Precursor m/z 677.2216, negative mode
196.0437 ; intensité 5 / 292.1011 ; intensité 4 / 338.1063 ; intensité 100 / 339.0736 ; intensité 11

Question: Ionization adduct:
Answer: [2M-H]-
Question: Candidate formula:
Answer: C16H21NO5S
Question: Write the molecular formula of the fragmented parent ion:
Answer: C32H41N2O10S2-
Question: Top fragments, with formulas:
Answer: 338.1063 C16H20NO5S-; 292.1011 C15H18NO3S-; 196.0437 C9H10NO2S-
Question: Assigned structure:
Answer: O=C(O)C(O)C1CCN(S(=O)(=O)c2ccc3c(c2)CCC3)CC1
Question: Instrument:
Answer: Bruker timsTOF Pro 2
Question: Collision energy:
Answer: 20/40/60 eV combined
Question: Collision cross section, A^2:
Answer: 237.6
